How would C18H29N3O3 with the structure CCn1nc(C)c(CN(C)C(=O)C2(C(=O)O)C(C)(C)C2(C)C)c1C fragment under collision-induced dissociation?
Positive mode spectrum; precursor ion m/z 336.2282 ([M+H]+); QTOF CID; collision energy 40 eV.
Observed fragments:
97.101: 0.022 [C7H13+], 109.077: 0.163 [C6H9N2+], 137.108: 1.000 [C8H13N2+], 168.150: 0.174 [C9H18N3+]
Collision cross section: 180.9
